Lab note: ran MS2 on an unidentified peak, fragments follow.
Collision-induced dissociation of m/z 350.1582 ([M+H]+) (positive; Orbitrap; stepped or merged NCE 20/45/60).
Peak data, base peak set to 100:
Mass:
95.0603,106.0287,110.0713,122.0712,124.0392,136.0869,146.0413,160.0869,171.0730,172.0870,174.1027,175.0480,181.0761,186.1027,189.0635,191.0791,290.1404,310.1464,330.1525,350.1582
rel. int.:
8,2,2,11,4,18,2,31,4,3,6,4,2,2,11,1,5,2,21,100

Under [M+H]+, neutral M equals 350.1582 - 1.0073 = 349.1509 Da.
Got 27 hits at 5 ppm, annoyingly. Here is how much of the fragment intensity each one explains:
C17H18F3N5 -1.5 ppm, 89%
C14H19N7O4 +3.1 ppm, 65%
C14H19F4N5O -4.7 ppm, 75%
Best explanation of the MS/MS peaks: C17H18F3N5 (-1.5 ppm, RDBE 10).
Diagnostic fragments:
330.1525 C17H18F2N5+, loss of hydrogen fluoride (FH)
290.1404 C17H16N5+, loss of F3H3
189.0635 C8H8F3N2+, loss of C9H11N3
174.1027 C10H12N3+, loss of C7H7F3N2
171.0730 C8H9F2N2+, loss of C9H10FN3
160.0869 C9H10N3+, loss of C8H9F3N2
136.0869 C7H10N3+, loss of C10H9F3N2
122.0712 C6H8N3+, loss of C11H11F3N2
95.0603 C5H7N2+, loss of C12H12F3N3
Putative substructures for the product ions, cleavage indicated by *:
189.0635 *CN(C*)c1ccc(C(F)(F)F)nc1
160.0869 *C1CN(c2nccc(C)n2)CC1*
136.0869 *CN(C*)c1nccc(C)n1
95.0603 *c1nccc(C)n1
Annotation: Cc1ccnc(N2CC3CN(c4ccc(C(F)(F)F)nc4)CC3C2)n1, C17H18F3N5
